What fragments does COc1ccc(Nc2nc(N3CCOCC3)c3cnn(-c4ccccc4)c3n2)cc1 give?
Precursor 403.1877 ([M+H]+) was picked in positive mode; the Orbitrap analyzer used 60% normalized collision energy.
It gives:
MAJOR (>30%): 44.049	70.065	88.075	108.056	122.059	123.068	184.087	211.097	223.085	291.124	300.088	315.134	316.119	331.132	343.129	359.161	388.165	403.188
MODERATE (5-30%): 303.139	329.152
